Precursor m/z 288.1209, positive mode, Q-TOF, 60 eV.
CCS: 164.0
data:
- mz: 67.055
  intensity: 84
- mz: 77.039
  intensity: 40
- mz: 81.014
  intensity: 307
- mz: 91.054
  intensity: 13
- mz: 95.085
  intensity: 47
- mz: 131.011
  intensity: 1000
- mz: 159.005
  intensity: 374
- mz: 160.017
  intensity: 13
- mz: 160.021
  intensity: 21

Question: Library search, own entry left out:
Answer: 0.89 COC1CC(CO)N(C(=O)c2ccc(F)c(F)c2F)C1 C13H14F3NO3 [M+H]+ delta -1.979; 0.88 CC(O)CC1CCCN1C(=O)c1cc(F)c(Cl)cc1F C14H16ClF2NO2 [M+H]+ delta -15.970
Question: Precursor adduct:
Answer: [M+H]+
Question: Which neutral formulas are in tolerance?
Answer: C14H16F3NO2 (+1.1 ppm), C10H23FNO3PS (+5.6 ppm), C13H22NO2PS (+9.5 ppm); 31 CHNOPSFCl formulas within 10 ppm
Question: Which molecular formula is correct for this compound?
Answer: C14H16F3NO2
Question: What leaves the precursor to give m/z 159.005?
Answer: C7H15NO
Question: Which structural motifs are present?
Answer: amide; alcohol; benzene ring; aryl fluoride
Question: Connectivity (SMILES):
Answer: O=C(NCC(O)C1CCCC1)c1cc(F)c(F)c(F)c1
Question: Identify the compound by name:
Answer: N-(2-cyclopentyl-2-hydroxyethyl)-3,4,5-trifluorobenzamide
